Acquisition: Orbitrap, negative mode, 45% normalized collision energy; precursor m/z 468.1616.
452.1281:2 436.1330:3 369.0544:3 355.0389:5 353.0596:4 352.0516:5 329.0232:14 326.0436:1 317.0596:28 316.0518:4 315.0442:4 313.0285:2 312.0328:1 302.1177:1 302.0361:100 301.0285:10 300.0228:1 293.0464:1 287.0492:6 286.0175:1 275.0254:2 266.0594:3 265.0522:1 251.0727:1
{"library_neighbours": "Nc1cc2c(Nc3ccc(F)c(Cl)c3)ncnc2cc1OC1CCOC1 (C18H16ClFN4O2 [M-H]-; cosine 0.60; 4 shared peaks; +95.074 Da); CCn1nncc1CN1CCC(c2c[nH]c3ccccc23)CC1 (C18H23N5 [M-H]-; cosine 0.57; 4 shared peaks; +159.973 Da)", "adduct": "[M-H]-", "neutral_mass": "469.1681", "formula": "C24H25ClFN5O2", "fragments": "317.0596 C18H10ClN4-", "class": "Diazanaphthalenes / Benzodiazines", "name": "Dacomitinib", "smiles": "COc1cc2ncnc(Nc3ccc(F)c(Cl)c3)c2cc1NC(=O)C=CCN1CCCCC1"}
